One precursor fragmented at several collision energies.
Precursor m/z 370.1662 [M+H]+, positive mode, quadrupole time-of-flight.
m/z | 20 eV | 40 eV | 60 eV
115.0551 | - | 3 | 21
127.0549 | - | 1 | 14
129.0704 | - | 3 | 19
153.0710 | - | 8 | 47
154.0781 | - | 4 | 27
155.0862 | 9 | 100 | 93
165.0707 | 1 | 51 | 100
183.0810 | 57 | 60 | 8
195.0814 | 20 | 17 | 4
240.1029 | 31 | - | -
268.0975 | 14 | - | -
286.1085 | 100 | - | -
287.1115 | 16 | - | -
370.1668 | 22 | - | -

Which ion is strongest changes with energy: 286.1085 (C16H16NO4+) at the low end, 165.0707 (C13H9+) at the high end.
Question: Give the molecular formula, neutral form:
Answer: C21H23NO5
Question: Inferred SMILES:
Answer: C1COCCC1N(CC(=O)O)C(=O)COc1ccccc1-c1ccccc1
